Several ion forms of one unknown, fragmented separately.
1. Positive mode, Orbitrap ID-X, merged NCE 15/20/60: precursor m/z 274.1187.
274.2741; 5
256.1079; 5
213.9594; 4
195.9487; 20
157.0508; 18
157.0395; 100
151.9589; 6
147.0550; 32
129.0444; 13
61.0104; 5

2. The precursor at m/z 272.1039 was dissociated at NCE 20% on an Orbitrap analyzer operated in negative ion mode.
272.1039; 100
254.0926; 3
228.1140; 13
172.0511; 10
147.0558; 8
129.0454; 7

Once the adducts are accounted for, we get 273.1114 from 274.1187 as [M+H]+; 273.1112 from 272.1039 as [M-H]-.
Question: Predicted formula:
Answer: C14H15N3O3
Question: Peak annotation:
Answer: from the [M+H]+ precursor, 256.1079 C14H14N3O2+, 157.0395 C9H5N2O+, 129.0444 C8H5N2+
Question: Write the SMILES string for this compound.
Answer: O=C(O)CCCCNC(=O)c1ccc2nccnc2c1
